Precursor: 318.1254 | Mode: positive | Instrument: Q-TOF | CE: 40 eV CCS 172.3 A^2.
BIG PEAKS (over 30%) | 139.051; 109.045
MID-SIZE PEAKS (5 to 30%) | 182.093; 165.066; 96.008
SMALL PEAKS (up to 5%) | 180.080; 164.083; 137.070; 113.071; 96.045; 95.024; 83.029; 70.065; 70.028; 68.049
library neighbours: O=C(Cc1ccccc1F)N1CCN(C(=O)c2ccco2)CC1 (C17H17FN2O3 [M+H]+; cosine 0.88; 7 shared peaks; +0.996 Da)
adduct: [M+H]+
candidate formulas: C9H22ClFN5O2P (-0.8 ppm), C11H19F4N3OS (-1.2 ppm), C16H16FN3O3 (+1.7 ppm), C11H20ClN7S (-2.6 ppm); 50 CHNOPSFCl formulas within 10 ppm
formula: C16H16FN3O3
diagnostic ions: 109.045 = fluorobenzyl
name: 2-(2-fluorophenyl)-1-[4-(1,2-oxazole-3-carbonyl)piperazin-1-yl]ethan-1-one
smiles: O=C(Cc1ccccc1F)N1CCN(C(=O)c2ccon2)CC1
